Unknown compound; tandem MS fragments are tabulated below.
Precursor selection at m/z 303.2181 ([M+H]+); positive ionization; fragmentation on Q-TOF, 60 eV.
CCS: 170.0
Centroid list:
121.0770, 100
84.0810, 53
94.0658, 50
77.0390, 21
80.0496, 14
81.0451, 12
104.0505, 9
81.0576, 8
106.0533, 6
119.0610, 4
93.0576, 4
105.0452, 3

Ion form [M+H]+; neutral M computed as 303.2181 - 1.0073 = 302.2108.
How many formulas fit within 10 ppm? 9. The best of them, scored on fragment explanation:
C17H26N4O +0.5 ppm, 100%
C14H27FN4O2 -3.2 ppm, 50%
C15H31N2O2P -4.9 ppm, 50%
C16H31ClN2O -5.5 ppm, 22%
C10H23FN10 +5.6 ppm, 95%
Most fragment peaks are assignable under C17H26N4O, so it is kept (+0.5 ppm, RDBE 7).
Product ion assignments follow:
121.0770 C7H9N2+, loss of C10H18N2O
104.0505 C7H6N+, loss of C10H21N3O
94.0658 C6H8N+, loss of C11H19N3O
84.0810 C5H10N+, loss of C12H17N3O
81.0451 C4H5N2+, loss of C13H22N2O
80.0496 C5H6N+, loss of C12H21N3O
77.0390 C6H5+, loss of C11H22N4O
Annotated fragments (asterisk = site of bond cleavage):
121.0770 *C1CCc2cn[nH]c2C1
94.0658 *C(*)CN1CCCC1
84.0810 *CN1CCCC1
80.0496 *CC1CCN(*)C1
Record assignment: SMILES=O=C(C1CCc2cn[nH]c2C1)N1CCC(CN2CCCC2)C1; formula=C17H26N4O
